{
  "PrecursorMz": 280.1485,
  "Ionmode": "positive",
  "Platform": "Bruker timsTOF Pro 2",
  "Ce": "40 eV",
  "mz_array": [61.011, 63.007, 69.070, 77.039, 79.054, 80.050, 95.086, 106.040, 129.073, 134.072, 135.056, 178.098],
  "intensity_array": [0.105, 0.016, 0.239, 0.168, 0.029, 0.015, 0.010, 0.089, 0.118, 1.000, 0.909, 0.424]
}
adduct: [M+H]+
formula: C14H21N3OS
fragments: 178.098 C9H12N3O+; 135.056 C7H7N2O+; 134.072 C7H8N3+; 129.073 C7H13S+; 106.040 C5H4N3+; 69.070 C5H9+; 61.011 C2H5S+
rdbe: 6
groups: amide, thioether, pyrazole
smiles: C1CCC(SCCNC(=O)c2cc(C3CC3)[nH]n2)C1
